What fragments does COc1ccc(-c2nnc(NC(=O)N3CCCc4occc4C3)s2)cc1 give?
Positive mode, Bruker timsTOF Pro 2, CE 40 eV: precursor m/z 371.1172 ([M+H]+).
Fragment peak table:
m/z,相対強度
95.050,39
134.061,87
136.076,159
138.092,37
147.056,39
164.072,66
234.034,999
